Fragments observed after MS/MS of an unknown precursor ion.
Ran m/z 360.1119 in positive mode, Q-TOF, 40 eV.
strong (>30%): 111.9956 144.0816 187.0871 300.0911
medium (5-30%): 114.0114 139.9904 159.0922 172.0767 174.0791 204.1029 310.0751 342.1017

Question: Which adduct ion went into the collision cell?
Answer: [M+H]+
Question: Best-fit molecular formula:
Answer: C18H18ClN3O3
Question: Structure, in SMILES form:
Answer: COCC(=O)N1CCCc2ccc(NC(=O)c3cc(Cl)ccn3)cc21
